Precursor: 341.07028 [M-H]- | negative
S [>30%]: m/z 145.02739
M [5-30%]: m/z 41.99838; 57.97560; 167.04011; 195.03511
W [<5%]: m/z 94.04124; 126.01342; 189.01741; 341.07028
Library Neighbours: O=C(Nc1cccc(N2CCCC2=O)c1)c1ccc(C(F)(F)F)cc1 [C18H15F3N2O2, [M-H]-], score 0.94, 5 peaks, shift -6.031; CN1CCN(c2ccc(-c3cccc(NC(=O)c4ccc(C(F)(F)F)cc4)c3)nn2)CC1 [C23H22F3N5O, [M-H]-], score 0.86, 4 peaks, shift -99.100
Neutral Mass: 342.0762
Formula: C14H13F3N4OS
Precursor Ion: C14H12F3N4OS-
Diagnostic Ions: 41.99838 = cyanate
Groups: amide; benzene ring; trifluoromethyl
Smiles: Cc1nnc(N2CC(NC(=O)c3ccccc3C(F)(F)F)C2)s1
Instrument: Orbitrap ID-X
Collision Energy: NCE 30
